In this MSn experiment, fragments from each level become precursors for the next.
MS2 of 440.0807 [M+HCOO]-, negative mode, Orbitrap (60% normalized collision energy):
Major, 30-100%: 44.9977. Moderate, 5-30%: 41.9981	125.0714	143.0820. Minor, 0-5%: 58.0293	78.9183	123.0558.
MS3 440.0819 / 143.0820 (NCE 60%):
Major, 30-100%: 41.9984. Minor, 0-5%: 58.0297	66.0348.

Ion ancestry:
C18H23BrN3O5-, minus C12H12BrNO3 gives C6H11N2O2-
Empirical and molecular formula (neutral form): C17H22BrN3O3. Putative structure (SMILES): NC(=O)CC1CN(C(=O)NCC2(c3cccc(Br)c3)CC2)CC1O.
